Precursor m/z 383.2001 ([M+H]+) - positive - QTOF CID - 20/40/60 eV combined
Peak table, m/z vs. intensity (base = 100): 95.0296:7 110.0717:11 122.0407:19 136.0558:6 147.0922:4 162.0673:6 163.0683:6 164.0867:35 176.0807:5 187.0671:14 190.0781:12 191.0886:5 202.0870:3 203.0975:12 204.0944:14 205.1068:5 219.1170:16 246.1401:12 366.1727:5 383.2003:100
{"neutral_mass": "382.1917", "precursor_ion": "C20H24FN6O+", "fragments": "246.1401 C14H17FN3+; 204.0944 C11H11FN3+; 203.0975 C12H12FN2+; 190.0781 C10H9FN3+; 187.0671 C11H8FN2+; 162.0673 C8H8N3O+; 110.0717 C5H8N3+; 95.0296 C6H4F+", "formula": "C20H23FN6O", "rdbe": "12", "groups": "lactam; aniline nitrogen; benzene ring; pyrazole; aryl fluoride", "smiles": "CCCc1c(NC2CCN(c3cnn(C)c3)C2=O)cnn1-c1ccc(F)cc1"}
